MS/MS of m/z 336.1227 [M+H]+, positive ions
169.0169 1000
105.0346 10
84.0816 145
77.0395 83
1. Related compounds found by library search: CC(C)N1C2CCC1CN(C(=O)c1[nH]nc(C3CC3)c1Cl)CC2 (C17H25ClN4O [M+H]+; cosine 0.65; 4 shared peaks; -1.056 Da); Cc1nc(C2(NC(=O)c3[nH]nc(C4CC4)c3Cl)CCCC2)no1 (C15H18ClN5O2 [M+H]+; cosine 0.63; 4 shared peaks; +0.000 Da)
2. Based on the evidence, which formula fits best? C15H18ClN5O2
3. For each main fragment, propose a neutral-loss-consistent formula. 169.0169 C7H6ClN2O+; 84.0816 C5H10N+
4. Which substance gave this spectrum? 4-chloro-3-cyclopropyl-N-[(1S,2R)-2-(1H-pyrazol-4-yloxy)cyclopentyl]-1H-pyrazole-5-carboxamide
5. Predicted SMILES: O=C(NC1CCCC1Oc1cn[nH]c1)c1[nH]nc(C2CC2)c1Cl
6. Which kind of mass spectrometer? Bruker timsTOF Pro 2
7. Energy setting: 40 eV
8. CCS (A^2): 179.5
